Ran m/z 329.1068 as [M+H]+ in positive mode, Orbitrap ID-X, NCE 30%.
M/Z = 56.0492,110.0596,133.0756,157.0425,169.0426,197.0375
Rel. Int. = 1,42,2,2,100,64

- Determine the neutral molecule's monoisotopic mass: 328.0994
- Formula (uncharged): C16H16N4O2S
- Fragmentation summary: 169.0426 C7H9N2OS+
- What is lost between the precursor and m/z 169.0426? C9H8N2O
- double_bond_equivalents: 11
- Output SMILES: Cc1ccc(-c2noc(CSc3nc(=O)c(C)c(C)[nH]3)n2)cc1
